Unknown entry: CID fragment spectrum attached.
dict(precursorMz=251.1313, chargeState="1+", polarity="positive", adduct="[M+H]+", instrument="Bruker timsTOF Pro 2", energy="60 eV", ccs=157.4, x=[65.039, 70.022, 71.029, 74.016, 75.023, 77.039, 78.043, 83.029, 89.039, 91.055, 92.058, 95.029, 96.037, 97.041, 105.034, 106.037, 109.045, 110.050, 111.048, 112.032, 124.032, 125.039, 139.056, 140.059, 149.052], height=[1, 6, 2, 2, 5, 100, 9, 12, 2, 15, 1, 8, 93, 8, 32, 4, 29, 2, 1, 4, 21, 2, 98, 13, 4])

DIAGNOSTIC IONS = 109.045 = fluorobenzyl; 91.055 = benzyl/tropylium; 77.039 = phenyl
FORMULA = C12H15FN4O
GROUPS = methoxy; benzene ring; aryl fluoride
SMILES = CCCn1nnnc1Cc1ccc(OC)c(F)c1
NAME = 5-[(3-fluoro-4-methoxyphenyl)methyl]-1-propyl-1H-1,2,3,4-tetrazole
